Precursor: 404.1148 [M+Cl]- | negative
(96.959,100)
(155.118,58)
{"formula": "C17H24ClN3O4", "precursor_ion": "C17H24Cl2N3O4-", "rdbe": "7", "smiles": "COc1cc(NC(=O)N2CCCC(CNC(C)=O)C2)c(OC)cc1Cl", "instrument": "Orbitrap ID-X", "collision_energy": "NCE 60%"}
